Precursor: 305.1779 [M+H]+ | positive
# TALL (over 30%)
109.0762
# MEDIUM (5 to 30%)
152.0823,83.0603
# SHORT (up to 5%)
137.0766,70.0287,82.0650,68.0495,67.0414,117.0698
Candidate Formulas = C16H21FN4O (+2.2 ppm), C16H24N4S (-5.1 ppm), C10H23F3N4O3 (-5.3 ppm); 17 CHNOPSFCl formulas within 10 ppm
Formula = C16H21FN4O
Fragments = 152.0823 C7H10N3O+, 137.0766 C9H10F+, 109.0762 C6H9N2+, 83.0603 C4H7N2+, 70.0287 C3H4NO+
Rdbe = 8
Smiles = Cc1cc(F)ccc1CCNC(=O)NC(C)c1cnn(C)c1
Instrument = Bruker timsTOF Pro 2
Collision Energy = 40 eV
Ccs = 164.0
